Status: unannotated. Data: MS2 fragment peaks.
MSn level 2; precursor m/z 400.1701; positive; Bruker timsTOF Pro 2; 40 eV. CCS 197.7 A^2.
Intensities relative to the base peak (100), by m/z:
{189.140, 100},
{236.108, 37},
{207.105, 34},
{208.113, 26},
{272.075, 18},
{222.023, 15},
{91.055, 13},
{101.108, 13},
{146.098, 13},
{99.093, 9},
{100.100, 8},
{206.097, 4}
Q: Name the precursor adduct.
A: [M+H]+
Q: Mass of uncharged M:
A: 399.1617
Q: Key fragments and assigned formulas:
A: 272.075 C15H14NO2S+, 236.108 C16H14NO+, 222.023 C10H8NO3S+, 208.113 C15H14N+, 189.140 C12H17N2+, 146.098 C10H12N+, 101.108 C5H13N2+, 91.055 C7H7+
Q: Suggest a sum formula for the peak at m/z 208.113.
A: C15H14N+
Q: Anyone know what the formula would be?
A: C21H25N3O3S
Q: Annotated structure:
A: CN1CCN(C(C(=O)Nc2ccc3c(c2)S(=O)(=O)CC3)c2ccccc2)CC1
Q: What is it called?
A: N-(1,1-dioxo-2,3-dihydro-1lambda6-benzothiophen-6-yl)-2-(4-methylpiperazin-1-yl)-2-phenylacetamide
